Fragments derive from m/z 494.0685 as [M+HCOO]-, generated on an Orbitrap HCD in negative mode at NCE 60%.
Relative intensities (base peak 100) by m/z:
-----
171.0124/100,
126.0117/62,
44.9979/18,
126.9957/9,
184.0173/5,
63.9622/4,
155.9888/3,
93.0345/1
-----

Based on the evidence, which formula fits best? C21H20ClNO6S. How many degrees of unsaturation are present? 12. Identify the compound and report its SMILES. COc1ccc(S(=O)(=O)C(CNC(=O)COc2ccc(Cl)cc2)c2ccco2)cc1.
